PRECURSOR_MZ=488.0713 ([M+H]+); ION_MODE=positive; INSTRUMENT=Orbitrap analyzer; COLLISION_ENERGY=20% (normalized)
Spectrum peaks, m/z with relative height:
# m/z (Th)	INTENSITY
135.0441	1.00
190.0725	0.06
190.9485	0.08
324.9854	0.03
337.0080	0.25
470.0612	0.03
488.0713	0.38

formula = C22H19Cl2N5O2S
smiles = COc1ccc(C(=O)NCCc2nnc3ccc(SCc4ccc(Cl)cc4Cl)nn23)cc1
